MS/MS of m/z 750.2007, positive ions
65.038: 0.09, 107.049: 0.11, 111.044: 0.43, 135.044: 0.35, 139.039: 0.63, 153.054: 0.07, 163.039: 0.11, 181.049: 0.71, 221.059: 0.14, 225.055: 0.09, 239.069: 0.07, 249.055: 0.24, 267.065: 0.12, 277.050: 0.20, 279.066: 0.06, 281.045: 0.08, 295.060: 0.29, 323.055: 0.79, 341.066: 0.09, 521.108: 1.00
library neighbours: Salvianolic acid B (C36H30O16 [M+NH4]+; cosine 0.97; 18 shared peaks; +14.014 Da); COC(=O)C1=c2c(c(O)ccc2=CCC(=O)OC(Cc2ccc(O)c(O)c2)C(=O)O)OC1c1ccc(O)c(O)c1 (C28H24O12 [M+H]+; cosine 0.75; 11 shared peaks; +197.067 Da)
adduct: [M+NH4]+
formula: C37H32O16
fragments: 521.108 C27H21O11+; 323.055 C18H11O6+; 181.049 C9H9O4+
smiles: c1(O)cc(CC(OC(=O)C2c3c(C=CC(=O)OC(Cc4ccc(O)c(O)c4)C(=O)O)ccc(O)c3OC2c2ccc(O)c(O)c2)C(=O)OC)ccc1O
name: 9''-Methyl salvianolate B
instrument: Orbitrap ID-X
collision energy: merged NCE 15/20/60
